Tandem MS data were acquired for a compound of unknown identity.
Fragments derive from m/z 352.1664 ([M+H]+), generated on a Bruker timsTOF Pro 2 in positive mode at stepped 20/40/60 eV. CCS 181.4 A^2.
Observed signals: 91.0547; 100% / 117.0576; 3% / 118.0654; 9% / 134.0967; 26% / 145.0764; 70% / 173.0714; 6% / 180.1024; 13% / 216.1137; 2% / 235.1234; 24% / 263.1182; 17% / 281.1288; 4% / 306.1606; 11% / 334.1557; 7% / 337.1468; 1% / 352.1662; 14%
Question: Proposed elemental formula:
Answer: C20H21N3O3
Question: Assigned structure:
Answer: CC(C(=O)O)N(Cc1ccccc1)C(=O)Cc1nn(C)c2ccccc12
